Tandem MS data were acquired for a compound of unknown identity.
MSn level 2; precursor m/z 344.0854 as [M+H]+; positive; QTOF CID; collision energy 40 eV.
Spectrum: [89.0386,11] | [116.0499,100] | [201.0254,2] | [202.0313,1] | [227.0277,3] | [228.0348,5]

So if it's [M+H]+, the molecule itself is 344.0854 - 1.0073 = 343.0781 Da.
Candidates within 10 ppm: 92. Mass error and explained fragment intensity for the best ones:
C20H13N3OS +0.6 ppm, 100%
C12H9N9O4 +1.1 ppm, 100%
C15H8F3N7 -3.5 ppm, 100%
C17H11F2N3O3 +3.7 ppm, 100%
Explained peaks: C20H13N3OS ties C12H9N9O4. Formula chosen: C20H13N3OS (+0.6 ppm, RDBE 16).
MS2 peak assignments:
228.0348 C12H8N2OS+, loss of C8H6N
116.0499 C8H6N+, loss of C12H8N2OS
89.0386 C7H5+, loss of C13H9N3OS
Which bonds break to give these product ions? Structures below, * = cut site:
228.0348 *n1cnc2scc(-c3ccccc3)c2c1=O
116.0499 *Cc1ccc(C#N)cc1
89.0386 *Cc1ccc(*)cc1
We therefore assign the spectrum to N#Cc1ccc(Cn2cnc3scc(-c4ccccc4)c3c2=O)cc1, a compound of formula C20H13N3OS.
